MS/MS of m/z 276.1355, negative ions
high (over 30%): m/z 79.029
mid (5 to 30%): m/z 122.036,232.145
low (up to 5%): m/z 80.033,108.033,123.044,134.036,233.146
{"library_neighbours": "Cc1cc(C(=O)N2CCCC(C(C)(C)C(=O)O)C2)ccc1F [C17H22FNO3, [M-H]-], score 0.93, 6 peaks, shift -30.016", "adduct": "[M-H]-", "candidate_formulas": "C14H19N3O3 (+0.5 ppm), C8H20N7O2P (+4.2 ppm), C12H18F3N3O (+9.3 ppm); 12 CHNOPSFCl formulas within 10 ppm", "formula": "C14H19N3O3", "precursor_ion": "C14H18N3O3-", "rdbe": "7", "smiles": "C(=O)(O)c1cnc(C(=O)NC(C)C2CCCCC2)cn1", "name": "5-[(1-cyclohexylethyl)carbamoyl]pyrazine-2-carboxylic acid", "instrument": "Bruker timsTOF Pro 2", "collision_energy": "40 eV", "ccs": "260.3"}
